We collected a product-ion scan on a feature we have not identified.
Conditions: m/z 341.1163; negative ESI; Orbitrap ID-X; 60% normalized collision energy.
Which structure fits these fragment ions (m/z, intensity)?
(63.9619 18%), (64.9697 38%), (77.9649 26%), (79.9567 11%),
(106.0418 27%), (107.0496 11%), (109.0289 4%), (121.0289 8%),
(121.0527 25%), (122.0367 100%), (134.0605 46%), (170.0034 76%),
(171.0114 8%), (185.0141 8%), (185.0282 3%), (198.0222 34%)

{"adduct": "[M-H]-", "neutral_mass": "342.1249", "precursor_ion": "C15H21N2O5S-", "fragments": "198.0222 C8H8NO3S-, 170.0034 C7H6O3S-, 121.0527 C7H7NO-, 106.0418 C7H6O-, 79.9567 O3S-, 77.9649 NO2S-, 64.9697 HO2S-, 63.9619 O2S-", "formula": "C15H22N2O5S", "rdbe": "6", "groups": "carboxylic acid, methoxy, tertiary amine, sulfonamide, benzene ring", "smiles": "COc1ccc(S(=O)(=O)N2CCCN(CC(=O)O)CC2)cc1C"}
